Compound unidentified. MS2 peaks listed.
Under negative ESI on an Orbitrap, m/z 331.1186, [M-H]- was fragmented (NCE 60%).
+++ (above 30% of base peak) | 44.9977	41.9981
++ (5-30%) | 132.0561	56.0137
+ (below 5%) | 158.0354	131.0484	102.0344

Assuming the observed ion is [M-H]-, M is 331.1186 + 1.0073 = 332.1259 Da.
Considering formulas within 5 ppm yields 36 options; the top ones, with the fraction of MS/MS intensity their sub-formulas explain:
C13H21ClN4O4 +2.2 ppm, 98%
C9H14F2N10O2 -3.2 ppm, 100%
C19H16N4O2 -4.4 ppm, 100%
C10H18FN8O2P -4.7 ppm, 100%
Tie-break: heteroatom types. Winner C19H16N4O2 (-4.4 ppm, RDBE 14); runner-up C9H14F2N10O2 needs more element kinds.
Fragment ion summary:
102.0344 C7H4N-, loss of C12H11N3O2
41.9981 CNO-, loss of C18H15N3O; cyanate
Fragmentation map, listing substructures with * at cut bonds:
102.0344 *c1cccc(C#N)c1
Answer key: 3-cyano-N-[1-(3-phenyl-1,2,4-oxadiazol-5-yl)propan-2-yl]benzamide (C19H16N4O2); SMILES CC(Cc1nc(-c2ccccc2)no1)NC(=O)c1cccc(C#N)c1
